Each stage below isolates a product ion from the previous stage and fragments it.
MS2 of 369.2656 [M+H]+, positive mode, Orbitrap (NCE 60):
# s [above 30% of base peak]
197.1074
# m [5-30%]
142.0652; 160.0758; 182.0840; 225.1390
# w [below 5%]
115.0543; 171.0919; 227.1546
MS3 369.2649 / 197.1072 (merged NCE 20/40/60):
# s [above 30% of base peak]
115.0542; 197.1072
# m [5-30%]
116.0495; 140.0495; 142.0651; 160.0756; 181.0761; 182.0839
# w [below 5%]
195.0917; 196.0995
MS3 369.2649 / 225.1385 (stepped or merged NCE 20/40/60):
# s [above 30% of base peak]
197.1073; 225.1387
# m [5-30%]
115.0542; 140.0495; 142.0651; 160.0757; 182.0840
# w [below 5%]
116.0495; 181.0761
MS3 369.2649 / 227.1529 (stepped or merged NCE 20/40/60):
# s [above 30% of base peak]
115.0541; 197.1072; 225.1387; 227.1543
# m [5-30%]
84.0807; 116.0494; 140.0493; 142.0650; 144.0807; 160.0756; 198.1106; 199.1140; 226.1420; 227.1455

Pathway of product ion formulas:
C22H33N4O+, minus C9H20N2O gives C13H13N2+
C22H33N4O+, minus C7H16N2O gives C15H17N2+
C22H33N4O+, minus C7H14N2O gives C15H19N2+
formula	C22H32N4O
smiles	OC(CNCc1cc2ccccc2nc1N1CCCCC1)CN1CCCC1
